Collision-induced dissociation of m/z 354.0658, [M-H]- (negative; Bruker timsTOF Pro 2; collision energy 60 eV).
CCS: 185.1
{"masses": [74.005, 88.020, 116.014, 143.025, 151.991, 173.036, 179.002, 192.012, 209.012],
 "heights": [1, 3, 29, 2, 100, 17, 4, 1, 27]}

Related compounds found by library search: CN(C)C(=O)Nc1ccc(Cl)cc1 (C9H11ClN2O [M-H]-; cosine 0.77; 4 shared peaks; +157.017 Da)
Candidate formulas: C8H14F5N5O3S (-1.9 ppm), C18H14ClN3O3 (+2.0 ppm), C10H18ClF4N3O2S (-3.8 ppm), C10H19FN5O2PS2 (+8.2 ppm); 114 CHNOPSFCl formulas within 10 ppm
Elemental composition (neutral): C18H14ClN3O3
RDB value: 13
Which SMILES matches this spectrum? CNC(=O)c1ccc(Cl)cc1NC(=O)c1cc(-c2ccccc2)no1
Compound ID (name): N-[5-chloro-2-(methylcarbamoyl)phenyl]-3-phenyl-1,2-oxazole-5-carboxamide
